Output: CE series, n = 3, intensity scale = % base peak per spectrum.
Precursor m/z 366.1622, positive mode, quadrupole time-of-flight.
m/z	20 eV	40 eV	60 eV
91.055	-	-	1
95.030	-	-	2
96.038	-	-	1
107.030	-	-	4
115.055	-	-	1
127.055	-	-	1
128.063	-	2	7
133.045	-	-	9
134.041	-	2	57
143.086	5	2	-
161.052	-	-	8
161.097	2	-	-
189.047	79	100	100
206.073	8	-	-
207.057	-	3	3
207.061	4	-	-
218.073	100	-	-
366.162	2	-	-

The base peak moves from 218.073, C11H9FN3O+, at the lowest energy to 189.047, C10H6FN2O+, at the highest.
- What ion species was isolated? [M+H]+
- What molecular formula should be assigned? C21H20FN3O2
- Suggested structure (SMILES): O=C(NCC1CCOC1c1ccccc1)c1cc(-c2ccc(F)cc2)[nH]n1
